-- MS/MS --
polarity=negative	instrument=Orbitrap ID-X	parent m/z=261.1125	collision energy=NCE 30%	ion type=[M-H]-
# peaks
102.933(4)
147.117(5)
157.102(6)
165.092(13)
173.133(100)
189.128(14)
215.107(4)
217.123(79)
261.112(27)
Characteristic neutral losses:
CO2 (carbon dioxide) to 217.123
Formula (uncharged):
C15H18O4
Which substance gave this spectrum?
pentalenolactone E
Annotated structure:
C=C1C(=O)OCC2C(C(=O)O)=CC3CC(C)(C)CC132
